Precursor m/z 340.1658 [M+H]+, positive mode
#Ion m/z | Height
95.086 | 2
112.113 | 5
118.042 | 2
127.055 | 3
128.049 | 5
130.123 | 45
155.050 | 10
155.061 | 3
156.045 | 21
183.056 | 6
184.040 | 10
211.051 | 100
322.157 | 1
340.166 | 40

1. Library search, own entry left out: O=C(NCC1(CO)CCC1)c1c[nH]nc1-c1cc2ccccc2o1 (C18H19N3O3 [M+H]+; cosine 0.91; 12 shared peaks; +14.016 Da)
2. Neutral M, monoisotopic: 339.1583
3. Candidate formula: C19H21N3O3
4. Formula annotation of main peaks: 211.051 C12H7N2O2+, 183.056 C11H7N2O+, 155.061 C10H7N2+, 130.123 C7H16NO+, 112.113 C7H14N+
5. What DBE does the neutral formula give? 11
6. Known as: {1-[3-(1-benzofuran-2-yl)-1H-pyrazole-4-carbonyl]azepan-3-yl}methanol
7. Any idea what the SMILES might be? O=C(c1c[nH]nc1-c1cc2ccccc2o1)N1CCCCC(CO)C1
8. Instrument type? Bruker timsTOF Pro 2
9. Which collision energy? 20/40/60 eV combined
10. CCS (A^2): 180.5
